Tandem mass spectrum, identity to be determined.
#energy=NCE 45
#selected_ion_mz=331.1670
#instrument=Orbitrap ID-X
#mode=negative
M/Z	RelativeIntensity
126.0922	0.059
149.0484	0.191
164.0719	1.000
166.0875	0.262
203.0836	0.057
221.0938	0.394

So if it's [M-H]-, the molecule itself is 331.1670 + 1.0073 = 332.1743 Da.
Formula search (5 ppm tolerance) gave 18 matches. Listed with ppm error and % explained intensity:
C11H24N8O2S 0.0 ppm, 100%
C18H24N2O4 +2.0 ppm, 100%
C13H25ClN6O2 +4.6 ppm, 97%
Parsimony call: C18H24N2O4 (+2.0 ppm, RDBE 8) beats C11H24N8O2S, which covers the fragments equally but needs more heteroatom kinds.
Product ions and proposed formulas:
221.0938 C11H13N2O3-, loss of C7H10O
203.0836 C11H11N2O2-, loss of C7H12O2
166.0875 C9H12NO2-, loss of C9H11NO2
164.0719 C9H10NO2-, loss of C9H13NO2
149.0484 C8H7NO2-, loss of C10H16NO2
126.0922 C7H12NO-, loss of C11H11NO3
Suggested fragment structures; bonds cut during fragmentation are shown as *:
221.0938 *NCC(=O)Nc1ccc(C(=O)OC)cc1C
164.0719 *Nc1ccc(C(=O)OC)cc1C
126.0922 *NC(=O)C1CCCCC1
The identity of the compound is COC(=O)c1ccc(NC(=O)CNC(=O)C2CCCCC2)c(C)c1, formula C18H24N2O4.
